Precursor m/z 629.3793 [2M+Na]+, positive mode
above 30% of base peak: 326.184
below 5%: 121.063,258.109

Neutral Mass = 303.1947
Formula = C17H25N3O2
Smiles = Cc1ncc2c(n1)CCCC2NC(=O)CC1(O)CCCCC1
Instrument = Bruker timsTOF Pro 2
Collision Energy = 60 eV
Ccs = 242.2
